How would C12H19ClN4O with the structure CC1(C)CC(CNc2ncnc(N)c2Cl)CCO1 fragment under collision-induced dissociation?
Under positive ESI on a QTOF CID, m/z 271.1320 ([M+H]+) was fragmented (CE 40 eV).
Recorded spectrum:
109.1034 2
118.0175 15
145.0285 100
157.0287 12
271.1336 7
CCS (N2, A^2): 167.3
